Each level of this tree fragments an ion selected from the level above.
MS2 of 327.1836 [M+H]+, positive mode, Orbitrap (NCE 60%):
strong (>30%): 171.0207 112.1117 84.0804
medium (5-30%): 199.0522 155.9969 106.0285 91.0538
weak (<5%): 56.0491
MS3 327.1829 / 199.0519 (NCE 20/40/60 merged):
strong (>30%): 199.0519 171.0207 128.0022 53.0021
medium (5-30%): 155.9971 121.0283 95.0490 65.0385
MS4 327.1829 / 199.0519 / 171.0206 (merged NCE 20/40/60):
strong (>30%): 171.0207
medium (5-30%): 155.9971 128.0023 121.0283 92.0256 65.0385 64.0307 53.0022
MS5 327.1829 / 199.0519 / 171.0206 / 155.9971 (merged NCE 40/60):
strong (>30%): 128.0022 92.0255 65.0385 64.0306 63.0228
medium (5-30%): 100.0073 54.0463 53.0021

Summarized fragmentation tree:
C17H28ClN2O2+, minus C7H16N2 gives C10H12ClO2+, minus C2H4 gives C8H8ClO2+, minus CH3 gives C7H5ClO2+
Based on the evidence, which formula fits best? C17H27ClN2O2. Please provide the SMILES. CCOc1cc(CNCC2CCCN2CC)cc(Cl)c1OC.
